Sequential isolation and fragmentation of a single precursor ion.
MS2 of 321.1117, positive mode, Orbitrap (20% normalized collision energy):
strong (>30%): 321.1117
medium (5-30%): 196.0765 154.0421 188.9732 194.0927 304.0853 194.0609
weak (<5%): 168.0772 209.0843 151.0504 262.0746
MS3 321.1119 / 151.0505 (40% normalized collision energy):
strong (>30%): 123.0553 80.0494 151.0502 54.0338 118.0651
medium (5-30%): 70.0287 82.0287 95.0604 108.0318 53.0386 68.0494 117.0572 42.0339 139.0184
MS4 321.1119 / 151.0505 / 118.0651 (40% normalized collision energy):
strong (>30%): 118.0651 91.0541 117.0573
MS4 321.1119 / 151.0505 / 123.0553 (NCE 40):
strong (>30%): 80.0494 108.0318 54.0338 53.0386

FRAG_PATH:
C15H18ClN4O2+, minus C8H11ClN2 gives C7H7N2O2+, minus CO gives C6H7N2O+
adduct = [M+H]+
formula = C15H17ClN4O2
smiles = O=c1cc(CN2CCN(c3ccc(Cl)cc3)CC2)[nH]c(=O)[nH]1
